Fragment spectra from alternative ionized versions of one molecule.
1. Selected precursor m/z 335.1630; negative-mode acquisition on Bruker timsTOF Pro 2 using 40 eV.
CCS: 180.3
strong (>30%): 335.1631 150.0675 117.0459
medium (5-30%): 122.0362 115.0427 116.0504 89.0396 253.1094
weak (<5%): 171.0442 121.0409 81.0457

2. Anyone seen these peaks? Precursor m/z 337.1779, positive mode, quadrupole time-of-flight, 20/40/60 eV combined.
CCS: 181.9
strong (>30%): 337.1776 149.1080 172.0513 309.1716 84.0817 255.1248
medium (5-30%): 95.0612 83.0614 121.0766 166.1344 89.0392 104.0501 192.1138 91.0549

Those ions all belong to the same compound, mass 336.1703 from 335.1630 as [M-H]-, 336.1706 from 337.1779 as [M+H]+.
Question: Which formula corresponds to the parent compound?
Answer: C18H20N6O
Question: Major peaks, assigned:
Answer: from the [M+H]+ precursor, 255.1248 C14H15N4O+; 172.0513 C9H6N3O+; 149.1080 C9H13N2+; 95.0612 C5H7N2+; 84.0817 C5H10N+
Question: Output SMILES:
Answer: Cn1nccc1C1CCCCN1C(=O)c1nn[nH]c1-c1ccccc1
